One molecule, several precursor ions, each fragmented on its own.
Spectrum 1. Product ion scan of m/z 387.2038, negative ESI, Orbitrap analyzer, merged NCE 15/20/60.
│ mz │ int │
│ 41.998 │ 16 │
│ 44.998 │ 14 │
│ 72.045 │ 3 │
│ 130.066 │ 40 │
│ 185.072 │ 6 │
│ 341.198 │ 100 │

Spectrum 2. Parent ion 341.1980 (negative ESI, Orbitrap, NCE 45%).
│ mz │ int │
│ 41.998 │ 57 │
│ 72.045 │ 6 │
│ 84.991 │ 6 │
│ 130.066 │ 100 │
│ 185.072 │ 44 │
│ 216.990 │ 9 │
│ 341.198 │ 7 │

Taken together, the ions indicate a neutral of 342.2056 from 387.2038 as [M+HCOO]-, 342.2053 from 341.1980 as [M-H]-.
{"formula": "C19H26N4O2", "fragments": "from the [M-H]- precursor, 185.072 C11H9N2O-, 130.066 C9H8N-, 72.045 C3H6NO-, 41.998 CNO-", "smiles": "CC(=O)N(C)C1CCN(C(=O)NCCc2cccc3[nH]ccc23)CC1"}
